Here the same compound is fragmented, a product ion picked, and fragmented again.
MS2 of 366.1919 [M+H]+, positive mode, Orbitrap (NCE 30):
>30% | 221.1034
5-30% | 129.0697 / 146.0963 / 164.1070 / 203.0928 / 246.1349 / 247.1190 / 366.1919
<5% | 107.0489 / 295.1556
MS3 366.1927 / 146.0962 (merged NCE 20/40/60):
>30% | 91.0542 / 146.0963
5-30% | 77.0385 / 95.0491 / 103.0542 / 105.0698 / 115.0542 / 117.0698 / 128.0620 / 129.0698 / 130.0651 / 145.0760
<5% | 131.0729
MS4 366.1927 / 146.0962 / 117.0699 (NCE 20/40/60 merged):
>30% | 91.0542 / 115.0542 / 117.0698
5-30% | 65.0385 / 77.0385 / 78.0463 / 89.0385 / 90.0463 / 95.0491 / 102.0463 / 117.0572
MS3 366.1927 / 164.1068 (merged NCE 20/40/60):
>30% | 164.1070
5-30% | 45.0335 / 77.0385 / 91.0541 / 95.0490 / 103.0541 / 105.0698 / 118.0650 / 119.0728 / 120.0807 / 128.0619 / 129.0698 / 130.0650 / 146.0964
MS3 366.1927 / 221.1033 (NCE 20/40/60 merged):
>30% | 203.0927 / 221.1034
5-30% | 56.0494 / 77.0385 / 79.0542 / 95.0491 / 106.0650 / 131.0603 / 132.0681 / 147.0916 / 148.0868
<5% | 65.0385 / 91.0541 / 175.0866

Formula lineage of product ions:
C20H24N5O2+, minus C10H12N4O2 gives C10H12N+, minus CH3N gives C9H9+
C20H24N5O2+, minus C10H10N4O gives C10H14NO+
Neutral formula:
C20H23N5O2
In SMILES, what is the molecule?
Cc1nn(C)c(C)c1-c1cc(C(=O)N2CCOC(c3ccccc3)C2)[nH]n1
